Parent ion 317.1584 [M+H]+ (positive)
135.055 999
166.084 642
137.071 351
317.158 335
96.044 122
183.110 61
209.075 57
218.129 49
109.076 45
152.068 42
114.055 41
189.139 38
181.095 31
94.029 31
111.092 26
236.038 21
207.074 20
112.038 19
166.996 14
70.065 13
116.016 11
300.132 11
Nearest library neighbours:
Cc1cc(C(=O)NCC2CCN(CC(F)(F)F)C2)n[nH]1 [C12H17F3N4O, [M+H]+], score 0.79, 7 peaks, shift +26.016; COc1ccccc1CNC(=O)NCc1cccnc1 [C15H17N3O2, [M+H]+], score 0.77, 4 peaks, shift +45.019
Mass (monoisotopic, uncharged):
316.1511
Which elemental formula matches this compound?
C14H19F3N4O
Ion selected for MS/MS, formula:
C14H20F3N4O+
Give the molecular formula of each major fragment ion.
218.129 C12H16N3O+, 183.110 C7H14F3N2+, 166.084 C7H11F3N+, 152.068 C6H9F3N+, 137.071 C7H9N2O+, 135.055 C7H7N2O+, 109.076 C6H9N2+, 96.044 C5H6NO+
Tentative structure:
Cc1ncc(C(=O)NC2CCCN(CC(F)(F)F)C2)c(C)n1
MS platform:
Orbitrap ID-X
Which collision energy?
30% (normalized)
